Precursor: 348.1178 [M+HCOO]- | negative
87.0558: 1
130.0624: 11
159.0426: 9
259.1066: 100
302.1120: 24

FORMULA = C13H16F3N3O2
SMILES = CC(NC(N)=O)C(=O)NCCc1ccc(C(F)(F)F)cc1
INSTRUMENT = Bruker timsTOF Pro 2
COLLISION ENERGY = 20 eV
CCS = 176.1
